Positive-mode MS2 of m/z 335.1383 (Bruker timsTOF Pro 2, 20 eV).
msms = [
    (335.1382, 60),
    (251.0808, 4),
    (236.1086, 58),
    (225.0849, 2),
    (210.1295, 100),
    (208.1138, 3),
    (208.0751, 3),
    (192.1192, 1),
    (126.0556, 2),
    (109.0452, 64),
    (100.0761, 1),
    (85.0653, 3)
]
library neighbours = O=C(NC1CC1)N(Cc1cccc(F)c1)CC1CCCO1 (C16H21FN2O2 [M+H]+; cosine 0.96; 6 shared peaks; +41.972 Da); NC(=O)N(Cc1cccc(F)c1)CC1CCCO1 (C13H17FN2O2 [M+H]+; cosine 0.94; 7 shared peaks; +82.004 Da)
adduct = [M+H]+
candidate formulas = C12H22N4O5S (-0.2 ppm), C15H19ClN6O (+0.4 ppm), C15H18F4N2O2 (+1.7 ppm), C17H19FN2O4 (-5.6 ppm); 65 CHNOPSFCl formulas within 10 ppm
formula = C15H18F4N2O2
smiles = O=C(NCC(F)(F)F)N(Cc1cccc(F)c1)CC1CCCO1
